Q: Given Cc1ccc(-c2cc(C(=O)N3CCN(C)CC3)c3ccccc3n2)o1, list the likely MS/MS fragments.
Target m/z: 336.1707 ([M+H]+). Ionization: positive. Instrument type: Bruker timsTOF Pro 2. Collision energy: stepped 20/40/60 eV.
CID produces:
strong (>30%): 336.1714 [C20H22N3O2+] 210.0922 [C14H12NO+]
medium (5-30%): 167.0737 [C12H9N+] 168.0811 [C12H10N+] 209.0835 [C14H11NO+] 180.0814 [C13H10N+] 208.0760 [C14H10NO+] 194.0608 [C13H8NO+] 181.0880 [C13H11N+] 166.0658 [C12H8N+]
weak (<5%): 182.0966 [C13H12N+] 279.1129 [C17H15N2O2+] 224.1066 128.0501 [C9H6N+]
